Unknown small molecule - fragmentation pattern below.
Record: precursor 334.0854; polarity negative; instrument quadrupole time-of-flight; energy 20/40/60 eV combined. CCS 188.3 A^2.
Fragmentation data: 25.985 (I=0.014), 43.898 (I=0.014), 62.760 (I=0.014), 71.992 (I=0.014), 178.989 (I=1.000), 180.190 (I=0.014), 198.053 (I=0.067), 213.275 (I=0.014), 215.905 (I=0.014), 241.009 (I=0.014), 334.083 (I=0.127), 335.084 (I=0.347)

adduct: [M-H]-
formula: C17H18ClNO4
smiles: O=C(NCC1(O)CCCCC1)c1cc(=O)c2cc(Cl)ccc2o1
